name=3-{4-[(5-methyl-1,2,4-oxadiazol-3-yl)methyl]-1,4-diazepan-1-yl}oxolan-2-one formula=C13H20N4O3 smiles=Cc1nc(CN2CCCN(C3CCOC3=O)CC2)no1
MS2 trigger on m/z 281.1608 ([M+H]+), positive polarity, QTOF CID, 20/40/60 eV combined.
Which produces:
70.0654 0.06 C4H8N+
80.0496 0.04 C5H6N+
82.0652 0.08 C5H8N+
83.0603 0.07
84.0808 0.07 C5H10N+
96.0812 0.06 C6H10N+
97.0765 0.05 C5H9N2+
98.0605 0.07 C5H8NO+
100.0395 0.02 C4H6NO2+
108.0812 0.03 C7H10N+
111.0921 0.05 C6H11N2+
112.1000 0.48 C6H12N2+
126.0556 0.15 C6H8NO2+
128.0708 0.04 C6H10NO2+
140.0709 0.04 C7H10NO2+
153.1393 0.04 C9H17N2+
154.0866 0.13 C8H12NO2+
197.1289 1.00 C10H17N2O2+
281.1613 0.41 C13H21N4O3+
